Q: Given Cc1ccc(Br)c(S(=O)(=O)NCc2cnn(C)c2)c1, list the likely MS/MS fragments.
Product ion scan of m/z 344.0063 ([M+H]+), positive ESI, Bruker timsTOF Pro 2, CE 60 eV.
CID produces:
big peaks: 95.0611 [C5H7N2+], 90.0474 [C7H6+], 110.0720 [C5H8N3+]
mid-size peaks: 89.0386 [C7H5+], 83.0607 [C4H7N2+], 96.0566 [C4H6N3+], 168.9652 [C7H6Br+], 69.0452 [C3H5N2+], 68.0499, 82.0529 [C4H6N2+]
small peaks: 93.0457 [C5H5N2+], 66.0341 [C4H4N+]
Collision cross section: 174.4
